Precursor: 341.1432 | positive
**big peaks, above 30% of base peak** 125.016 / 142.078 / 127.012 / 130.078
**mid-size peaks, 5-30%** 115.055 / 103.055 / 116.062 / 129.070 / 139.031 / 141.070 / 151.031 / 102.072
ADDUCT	[M+H]+
CANDIDATE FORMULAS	C12H19F3N4O4 (+0.2 ppm), C17H22ClFN2O2 (+1.6 ppm), C15H27ClFO3P (-3.3 ppm), C9H19F2N8O2P (+6.6 ppm), C14H23ClF6 (-9.8 ppm); 57 CHNOPSFCl formulas within 10 ppm
FORMULA	C17H22ClFN2O2
FRAGMENTS	142.078 C11H10+, 130.078 C10H10+, 125.016 C7H6Cl+
SMILES	O=C(NCC1CC(F)CN1)C1(c2ccccc2Cl)CCOCC1
INSTRUMENT	Bruker timsTOF Pro 2
COLLISION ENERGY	60 eV
CCS	178.5
